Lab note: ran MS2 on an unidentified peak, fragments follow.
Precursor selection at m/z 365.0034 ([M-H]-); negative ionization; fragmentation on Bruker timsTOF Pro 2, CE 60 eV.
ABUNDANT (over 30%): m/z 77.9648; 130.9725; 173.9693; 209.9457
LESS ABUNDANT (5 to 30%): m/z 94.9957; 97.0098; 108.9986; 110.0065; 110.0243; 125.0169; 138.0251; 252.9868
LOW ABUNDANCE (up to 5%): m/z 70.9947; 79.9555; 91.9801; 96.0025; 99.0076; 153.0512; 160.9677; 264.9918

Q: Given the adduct [M-H]-, what is the neutral mass? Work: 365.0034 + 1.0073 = 366.0107 Da.
Elemental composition C12H15ClN2O5S2 (-1.1 ppm, RDBE 6), picked from 180 formulas within 10 ppm.
The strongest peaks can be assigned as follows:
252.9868 C7H10ClN2O2S2-, loss of C5H4O3
209.9457 C5H5ClNO2S2-, loss of C7H9NO3
173.9693 C5H4NO2S2-, loss of C7H10ClNO3
130.9725 C5H4ClS-, loss of C7H10N2O5S
110.0243 C5H4NO2-, loss of C7H10ClNO3S2
94.9957 C5H3S-, loss of C7H11ClN2O5S
91.9801 CH2NO2S-, loss of C11H12ClNO3S
79.9555 O3S-, loss of C12H14ClN2O2S
77.9648 NO2S-, loss of C12H14ClNO3S
Q: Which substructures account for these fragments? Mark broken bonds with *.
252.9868 *N(*)CCNS(=O)(=O)c1cc(C)c(Cl)s1
209.9457 *NS(=O)(=O)c1cc(C)c(Cl)s1
173.9693 *NS(=O)(=O)c1cc(C)c(*)s1
130.9725 *c1cc(C)c(Cl)s1
Annotated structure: 1-[2-(5-chloro-4-methylthiophene-2-sulfonamido)ethyl]-5-oxopyrrolidine-3-carboxylic acid (C12H15ClN2O5S2), Cc1cc(S(=O)(=O)NCCN2CC(C(=O)O)CC2=O)sc1Cl
Note: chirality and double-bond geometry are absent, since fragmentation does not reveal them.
